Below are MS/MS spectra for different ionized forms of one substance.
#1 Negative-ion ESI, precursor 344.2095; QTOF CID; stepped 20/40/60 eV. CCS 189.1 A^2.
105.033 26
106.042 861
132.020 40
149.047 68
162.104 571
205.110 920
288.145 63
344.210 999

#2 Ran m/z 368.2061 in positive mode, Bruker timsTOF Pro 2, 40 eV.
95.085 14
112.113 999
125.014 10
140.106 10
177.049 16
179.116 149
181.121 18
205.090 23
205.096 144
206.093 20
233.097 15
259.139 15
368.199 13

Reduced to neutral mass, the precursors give 345.2168 from 344.2095 as [M-H]-, 345.2169 from 368.2061 as [M+Na]+.
Q: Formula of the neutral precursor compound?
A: C18H27N5O2
Q: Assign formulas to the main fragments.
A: from the [M+Na]+ precursor, 205.096 C9H14N2NaO2+, 179.116 C8H16N2NaO+, 112.113 C7H14N+
Q: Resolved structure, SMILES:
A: CC(C)(C)n1cc(C#N)cc1NC(=O)NCCC(=O)N1CCCCC1
